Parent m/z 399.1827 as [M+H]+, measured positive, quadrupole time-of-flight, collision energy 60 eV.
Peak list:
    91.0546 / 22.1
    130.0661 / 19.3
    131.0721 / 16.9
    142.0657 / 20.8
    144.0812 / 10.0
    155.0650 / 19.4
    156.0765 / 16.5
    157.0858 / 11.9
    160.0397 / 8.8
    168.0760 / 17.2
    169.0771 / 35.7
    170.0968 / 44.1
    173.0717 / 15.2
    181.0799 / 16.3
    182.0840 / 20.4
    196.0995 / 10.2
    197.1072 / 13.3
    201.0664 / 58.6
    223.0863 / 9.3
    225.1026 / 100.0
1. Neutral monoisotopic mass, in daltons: 398.1743
2. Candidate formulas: C16H26F4N4OS (-2.3 ppm), C24H22N4O2 (+2.9 ppm), C19H30F4S2 (+7.3 ppm); 104 CHNOPSFCl formulas within 10 ppm
3. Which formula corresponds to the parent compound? C24H22N4O2
4. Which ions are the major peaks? 225.1026 C14H13N2O+; 201.0664 C11H9N2O2+; 169.0771 C11H9N2+
5. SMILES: Cc1ccccc1-n1nc(C(=O)Nc2cccc3c(=O)n(C)ccc23)c2c1CCC2
